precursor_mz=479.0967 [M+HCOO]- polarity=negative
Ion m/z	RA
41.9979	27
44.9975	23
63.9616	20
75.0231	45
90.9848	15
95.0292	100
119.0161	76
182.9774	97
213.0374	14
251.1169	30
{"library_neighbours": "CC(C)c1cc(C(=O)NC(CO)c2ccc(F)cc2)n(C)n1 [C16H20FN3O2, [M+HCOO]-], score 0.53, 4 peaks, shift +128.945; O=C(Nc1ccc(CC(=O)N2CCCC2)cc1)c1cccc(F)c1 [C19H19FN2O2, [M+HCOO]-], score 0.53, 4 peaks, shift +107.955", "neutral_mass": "434.0982", "formula": "C17H23FN2O6S2", "precursor_ion": "C18H24FN2O8S2-", "fragments": "41.9979 CNO-", "diagnostic_ions": "41.9979 = cyanate", "smiles": "O=C(NCCN1CCOCC1)c1cc(S(=O)(=O)C2CCS(=O)(=O)C2)ccc1F", "instrument": "Orbitrap ID-X", "collision_energy": "NCE 60%"}
